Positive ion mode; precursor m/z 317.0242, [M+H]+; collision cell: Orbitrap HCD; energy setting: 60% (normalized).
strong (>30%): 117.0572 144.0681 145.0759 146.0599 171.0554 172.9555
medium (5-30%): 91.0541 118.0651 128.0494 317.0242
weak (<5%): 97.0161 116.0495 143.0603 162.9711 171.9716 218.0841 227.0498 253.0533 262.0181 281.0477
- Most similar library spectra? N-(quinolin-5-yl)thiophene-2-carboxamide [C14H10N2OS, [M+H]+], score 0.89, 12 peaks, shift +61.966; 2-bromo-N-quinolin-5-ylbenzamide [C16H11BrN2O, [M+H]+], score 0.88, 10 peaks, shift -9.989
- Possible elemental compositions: C11H15ClF2O2S2 (-0.3 ppm), C16H10Cl2N2O (-0.3 ppm), C9H3F3N6O4 (+0.4 ppm); 49 CHNOPSFCl formulas within 5 ppm
- Molecular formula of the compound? C16H10Cl2N2O
- Exercise: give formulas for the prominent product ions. 172.9555 C7H3Cl2O+, 171.0554 C10H7N2O+, 144.0681 C9H8N2+
- Which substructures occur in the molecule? amide, benzene ring, pyridine, aryl chloride
- Output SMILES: O=C(Nc1cnc2ccccc2c1)c1ccc(Cl)c(Cl)c1
